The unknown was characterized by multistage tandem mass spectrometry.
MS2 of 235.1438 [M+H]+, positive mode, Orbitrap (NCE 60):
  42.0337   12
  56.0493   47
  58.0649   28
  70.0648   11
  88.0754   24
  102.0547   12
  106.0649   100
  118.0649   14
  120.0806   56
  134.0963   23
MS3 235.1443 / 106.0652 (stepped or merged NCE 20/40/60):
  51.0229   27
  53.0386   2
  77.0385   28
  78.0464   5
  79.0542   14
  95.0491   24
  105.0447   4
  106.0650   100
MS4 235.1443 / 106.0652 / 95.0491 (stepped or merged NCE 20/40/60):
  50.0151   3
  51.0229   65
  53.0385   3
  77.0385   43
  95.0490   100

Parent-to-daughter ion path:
C13H19N2O2+, minus C6H11NO2 gives C7H8N+
1. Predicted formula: C13H18N2O2
2. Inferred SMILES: N1(CC(=O)O)CCCN(c2ccccc2)CC1
